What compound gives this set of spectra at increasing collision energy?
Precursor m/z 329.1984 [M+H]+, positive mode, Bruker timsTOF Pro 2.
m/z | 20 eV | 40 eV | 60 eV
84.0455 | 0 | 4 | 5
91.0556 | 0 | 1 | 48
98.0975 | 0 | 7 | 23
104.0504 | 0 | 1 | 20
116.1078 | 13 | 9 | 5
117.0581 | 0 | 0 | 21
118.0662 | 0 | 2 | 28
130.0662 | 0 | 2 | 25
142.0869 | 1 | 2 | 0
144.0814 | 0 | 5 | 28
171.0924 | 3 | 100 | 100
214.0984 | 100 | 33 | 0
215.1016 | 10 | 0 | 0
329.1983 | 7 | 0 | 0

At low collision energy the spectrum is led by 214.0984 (C12H12N3O+); at high energy, 171.0924 (C11H11N2+) takes over.
Fragmentation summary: 214.0984 C12H12N3O+; 171.0924 C11H11N2+; 116.1078 C6H14NO+; 104.0504 C7H6N+; 98.0975 C6H12N+. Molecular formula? C18H24N4O2. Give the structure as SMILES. CC1CN(C(=O)NCCc2ccn(-c3ccccc3)n2)CC(C)O1.
